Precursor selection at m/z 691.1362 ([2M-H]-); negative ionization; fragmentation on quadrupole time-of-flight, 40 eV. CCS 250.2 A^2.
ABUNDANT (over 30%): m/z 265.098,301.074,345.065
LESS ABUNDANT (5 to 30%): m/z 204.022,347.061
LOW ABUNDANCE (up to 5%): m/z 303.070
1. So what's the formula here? C17H15ClN2O4
2. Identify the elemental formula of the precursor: C34H29Cl2N4O8-
3. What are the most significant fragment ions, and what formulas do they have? 345.065 C17H14ClN2O4-, 301.074 C16H14ClN2O2-, 265.098 C16H13N2O2-, 204.022 C11H7ClNO-
4. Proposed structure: O=C(O)C1CCCN1C(=O)c1ccc(Oc2ccncc2)c(Cl)c1
